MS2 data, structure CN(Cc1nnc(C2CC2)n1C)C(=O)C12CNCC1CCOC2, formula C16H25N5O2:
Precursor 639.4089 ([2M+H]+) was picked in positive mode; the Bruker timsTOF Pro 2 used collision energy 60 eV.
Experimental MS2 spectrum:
m/z	intensità
167.1296	999
320.2085	145
124.0863	131
136.0873	63
154.0862	40
126.0911	29
